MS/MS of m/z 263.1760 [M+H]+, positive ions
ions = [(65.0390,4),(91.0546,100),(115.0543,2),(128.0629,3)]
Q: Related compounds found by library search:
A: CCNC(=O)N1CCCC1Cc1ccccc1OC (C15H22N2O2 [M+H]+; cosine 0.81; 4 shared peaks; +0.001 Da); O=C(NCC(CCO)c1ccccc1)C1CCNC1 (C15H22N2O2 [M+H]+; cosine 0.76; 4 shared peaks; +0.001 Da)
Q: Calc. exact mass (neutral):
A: 262.1681
Q: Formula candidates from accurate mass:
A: C8H22N8S (-0.3 ppm), C15H22N2O2 (+2.3 ppm), C13H27O3P (-4.0 ppm), C14H27ClO2 (-4.7 ppm), C10H23ClN6 (+5.5 ppm); 7 CHNOPSFCl formulas within 10 ppm
Q: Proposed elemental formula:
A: C15H22N2O2
Q: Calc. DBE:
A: 6
Q: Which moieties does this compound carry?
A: amide; primary amine; benzene ring
Q: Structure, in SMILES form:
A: NCCCC(=O)NC(c1ccccc1)C1CCCO1
Q: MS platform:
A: Bruker timsTOF Pro 2
Q: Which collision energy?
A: 60 eV
Q: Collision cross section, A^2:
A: 168.1
